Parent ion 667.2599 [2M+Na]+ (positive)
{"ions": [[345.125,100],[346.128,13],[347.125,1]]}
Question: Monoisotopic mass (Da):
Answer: 322.1351
Question: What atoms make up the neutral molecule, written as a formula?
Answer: C16H22N2O3S
Question: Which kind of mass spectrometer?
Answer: Bruker timsTOF Pro 2
Question: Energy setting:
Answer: 40 eV
Question: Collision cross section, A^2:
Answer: 250.2
